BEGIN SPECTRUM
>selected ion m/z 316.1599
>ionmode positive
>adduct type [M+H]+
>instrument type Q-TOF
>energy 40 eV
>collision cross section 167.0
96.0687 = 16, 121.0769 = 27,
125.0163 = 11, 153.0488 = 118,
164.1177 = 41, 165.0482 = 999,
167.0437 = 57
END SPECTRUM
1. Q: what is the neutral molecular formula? C16H21N5S
2. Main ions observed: 165.0482 C8H9N2S+; 164.1177 C9H14N3+; 153.0488 C7H9N2S+
3. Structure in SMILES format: Cc1cn2c(CNCC3CCc4nccn4C3)c(C)nc2s1
